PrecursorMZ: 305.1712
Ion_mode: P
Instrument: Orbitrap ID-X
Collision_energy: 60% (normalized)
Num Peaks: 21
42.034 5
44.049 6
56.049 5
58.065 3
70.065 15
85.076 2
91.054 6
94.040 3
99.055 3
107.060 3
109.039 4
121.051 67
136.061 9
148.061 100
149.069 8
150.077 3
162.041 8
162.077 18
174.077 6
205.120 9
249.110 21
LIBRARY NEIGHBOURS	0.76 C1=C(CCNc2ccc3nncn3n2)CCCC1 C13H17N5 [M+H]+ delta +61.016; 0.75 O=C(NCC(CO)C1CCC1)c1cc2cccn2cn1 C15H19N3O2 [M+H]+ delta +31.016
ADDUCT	[M+H]+
NEUTRAL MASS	304.1648
FORMULA	C14H20N6O2
GROUPS	carbamate
SMILES	CN(C(=O)OC(C)(C)C)C1CN(c2ccc3nncn3n2)C1
